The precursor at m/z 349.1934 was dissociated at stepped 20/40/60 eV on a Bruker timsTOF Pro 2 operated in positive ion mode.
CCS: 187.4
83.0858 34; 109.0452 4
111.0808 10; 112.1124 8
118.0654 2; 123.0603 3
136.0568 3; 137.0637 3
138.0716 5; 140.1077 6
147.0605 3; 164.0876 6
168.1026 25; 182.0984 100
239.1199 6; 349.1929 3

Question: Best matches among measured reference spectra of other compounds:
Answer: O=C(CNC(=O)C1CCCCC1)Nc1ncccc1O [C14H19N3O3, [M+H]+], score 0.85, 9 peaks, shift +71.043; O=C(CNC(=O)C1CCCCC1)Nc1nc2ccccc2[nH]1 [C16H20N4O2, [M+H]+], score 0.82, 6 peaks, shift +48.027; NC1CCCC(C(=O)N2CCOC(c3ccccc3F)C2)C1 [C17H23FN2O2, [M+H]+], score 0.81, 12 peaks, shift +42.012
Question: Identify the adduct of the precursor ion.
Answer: [M+H]+
Question: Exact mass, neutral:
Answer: 348.1849
Question: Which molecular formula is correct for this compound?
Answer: C19H25FN2O3
Question: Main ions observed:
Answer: 182.0984 C10H13FNO+, 111.0808 C7H11O+, 83.0858 C6H11+
Question: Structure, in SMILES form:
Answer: O=C(NCC(=O)N1CCOC(c2cccc(F)c2)C1)C1CCCCC1
